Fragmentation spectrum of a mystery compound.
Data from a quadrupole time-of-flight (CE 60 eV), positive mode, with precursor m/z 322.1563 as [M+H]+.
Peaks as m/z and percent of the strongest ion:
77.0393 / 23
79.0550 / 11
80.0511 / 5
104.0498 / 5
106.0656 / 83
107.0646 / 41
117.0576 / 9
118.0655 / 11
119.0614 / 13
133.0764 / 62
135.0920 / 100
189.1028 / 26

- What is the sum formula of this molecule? C19H19N3O2
- What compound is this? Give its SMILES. O=C1CC(C(=O)N2CCCc3ncccc32)CN1c1ccccc1
